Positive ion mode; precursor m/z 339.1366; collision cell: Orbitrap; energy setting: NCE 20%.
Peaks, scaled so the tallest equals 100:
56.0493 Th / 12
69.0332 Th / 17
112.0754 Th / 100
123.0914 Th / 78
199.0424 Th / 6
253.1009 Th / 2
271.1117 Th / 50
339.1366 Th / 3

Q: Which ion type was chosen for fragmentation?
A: [M+H]+
Q: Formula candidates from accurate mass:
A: C14H24F2N2OS2 (-1.4 ppm), C16H22N2O4S (-2.1 ppm), C14H16F2N6O2 (-2.8 ppm), C17H23O5P (+3.0 ppm); 34 CHNOPSFCl formulas within 5 ppm
Q: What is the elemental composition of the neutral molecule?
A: C16H22N2O4S
Q: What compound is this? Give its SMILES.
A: COc1c(C)cc(S(=O)(=O)N2CCN(C(=O)C3CC3)C2)cc1C
